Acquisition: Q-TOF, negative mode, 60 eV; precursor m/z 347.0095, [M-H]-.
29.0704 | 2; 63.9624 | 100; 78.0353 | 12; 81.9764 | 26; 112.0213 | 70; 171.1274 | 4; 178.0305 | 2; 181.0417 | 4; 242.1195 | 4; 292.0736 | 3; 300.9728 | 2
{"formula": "C13H14ClFN2O2S2", "precursor_ion": "C13H13ClFN2O2S2-", "fragments": "63.9624 O2S-", "name": "1-(3-chloro-4-fluorophenyl)-N-[(4,5-dimethyl-1,3-thiazol-2-yl)methyl]methanesulfonamide", "smiles": "Cc1nc(CNS(=O)(=O)Cc2ccc(F)c(Cl)c2)sc1C"}
